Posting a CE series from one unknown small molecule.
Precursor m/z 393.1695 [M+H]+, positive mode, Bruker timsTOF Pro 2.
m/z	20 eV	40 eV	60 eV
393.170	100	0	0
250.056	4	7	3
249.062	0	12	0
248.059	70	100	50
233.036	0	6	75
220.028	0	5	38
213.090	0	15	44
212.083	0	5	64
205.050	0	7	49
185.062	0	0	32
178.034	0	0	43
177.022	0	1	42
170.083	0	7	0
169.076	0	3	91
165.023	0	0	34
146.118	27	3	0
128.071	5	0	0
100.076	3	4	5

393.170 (C19H26ClN4O3+) dominates at low energy and 169.076 (C11H9N2+) at high energy.
Fragments: 248.059 C12H11ClN3O+, 220.028 C10H7ClN3O+, 177.022 C9H6ClN2+, 169.076 C11H9N2+, 146.118 C7H16NO2+
Formula: C19H25ClN4O3
Smiles: CCOCC1CN(C(=O)Nc2cnn(-c3ccc(Cl)cc3)c2CC)CCO1
